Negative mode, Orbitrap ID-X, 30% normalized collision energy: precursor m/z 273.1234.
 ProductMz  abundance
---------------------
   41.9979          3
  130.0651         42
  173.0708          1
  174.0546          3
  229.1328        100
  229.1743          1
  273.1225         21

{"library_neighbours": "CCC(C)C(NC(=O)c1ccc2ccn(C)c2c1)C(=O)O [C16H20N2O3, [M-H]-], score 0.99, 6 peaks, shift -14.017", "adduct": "[M-H]-", "neutral_mass": "274.1317", "candidate_formulas": "C9H19N6O2P (-0.1 ppm), C10H18F4N2O2 (+0.9 ppm), C13H20F2N2S (-3.1 ppm), C15H18N2O3 (-3.9 ppm); 10 CHNOPSFCl formulas within 5 ppm", "formula": "C15H18N2O3", "fragments": "229.1328 C14H17N2O-; 130.0651 C9H8N-", "smiles": "CC(C)C(NC(=O)c1ccc2ccn(C)c2c1)C(=O)O"}
